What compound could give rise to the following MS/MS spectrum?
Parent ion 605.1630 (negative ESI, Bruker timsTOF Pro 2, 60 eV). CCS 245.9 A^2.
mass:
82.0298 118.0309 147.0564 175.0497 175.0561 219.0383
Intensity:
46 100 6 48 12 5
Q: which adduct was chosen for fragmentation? [2M-H]-. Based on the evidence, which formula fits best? C14H13N3O5. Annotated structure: Cc1cc(C(=O)Nc2cccc(C(=O)NCC(=O)O)c2)no1.
